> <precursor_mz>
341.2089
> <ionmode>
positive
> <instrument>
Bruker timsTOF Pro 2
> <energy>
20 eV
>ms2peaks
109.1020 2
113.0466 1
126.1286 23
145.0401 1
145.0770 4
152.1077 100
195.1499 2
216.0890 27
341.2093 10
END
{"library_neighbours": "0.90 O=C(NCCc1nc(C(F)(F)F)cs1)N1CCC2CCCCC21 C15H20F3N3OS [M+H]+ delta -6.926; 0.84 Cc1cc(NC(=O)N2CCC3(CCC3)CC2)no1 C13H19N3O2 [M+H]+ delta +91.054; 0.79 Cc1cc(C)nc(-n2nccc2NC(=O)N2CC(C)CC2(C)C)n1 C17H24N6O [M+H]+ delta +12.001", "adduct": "[M+H]+", "formula": "C18H24N6O", "fragments": "216.0890 C10H10N5O+, 152.1077 C9H14NO+, 126.1286 C8H16N+", "groups": "urea; benzene ring; piperidine", "smiles": "CC(NC(=O)N1CCCC2CCCC21)c1nnnn1-c1ccccc1"}
